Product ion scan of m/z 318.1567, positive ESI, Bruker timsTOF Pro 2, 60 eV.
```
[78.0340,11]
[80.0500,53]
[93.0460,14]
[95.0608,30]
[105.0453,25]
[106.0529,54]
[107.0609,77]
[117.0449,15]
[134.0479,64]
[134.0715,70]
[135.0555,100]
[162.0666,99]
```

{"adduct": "[M+H]+", "neutral_mass": "317.1488", "formula": "C15H19N5O3", "groups": "amide, imide, nitrile, urea", "smiles": "Cc1nn(CC(=O)NC(=O)NC2CCCC2)c(=O)c(C#N)c1C"}
